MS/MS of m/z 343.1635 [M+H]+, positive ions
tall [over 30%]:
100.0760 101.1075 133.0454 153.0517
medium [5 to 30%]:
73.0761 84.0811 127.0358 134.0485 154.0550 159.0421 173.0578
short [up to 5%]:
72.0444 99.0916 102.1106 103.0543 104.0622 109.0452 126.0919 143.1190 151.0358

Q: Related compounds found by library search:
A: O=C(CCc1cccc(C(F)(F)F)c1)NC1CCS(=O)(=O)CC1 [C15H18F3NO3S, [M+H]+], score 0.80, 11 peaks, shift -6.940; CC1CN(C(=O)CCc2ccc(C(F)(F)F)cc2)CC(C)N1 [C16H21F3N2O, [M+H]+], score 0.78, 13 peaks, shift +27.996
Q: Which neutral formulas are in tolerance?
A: C17H21F3N2O2 (+2.1 ppm), C15H26F3O3P (-2.8 ppm), C11H23FN4O7 (+3.4 ppm), C9H23ClN8O4 (+9.2 ppm); 57 CHNOPSFCl formulas within 10 ppm
Q: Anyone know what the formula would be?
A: C17H21F3N2O2
Q: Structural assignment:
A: CC(=O)N1CCCN(C(=O)CCc2ccc(C(F)(F)F)cc2)CC1
Q: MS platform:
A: Bruker timsTOF Pro 2
Q: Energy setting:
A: 60 eV
Q: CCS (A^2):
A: 164.7
